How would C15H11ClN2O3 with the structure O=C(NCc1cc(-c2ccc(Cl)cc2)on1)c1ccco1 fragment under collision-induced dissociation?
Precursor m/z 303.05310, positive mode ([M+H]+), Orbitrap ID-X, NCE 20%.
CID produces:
BEGIN PEAKS
[303.05289:0.15] <C15H12ClN2O3+>
[285.04248:0.11] <C15H10ClN2O2+>
[257.04730:0.03] <C14H10ClN2O+>
[235.02683:0.03] <C11H8ClN2O2+>
[210.03146:0.08]
[192.02069:0.03] <C10H7ClNO+>
[164.02594:0.04] <C9H7ClN+>
[138.99419:0.03]
[124.03897:0.71] <C6H6NO2+>
[95.01248:1.00] <C5H3O2+>
END PEAKS
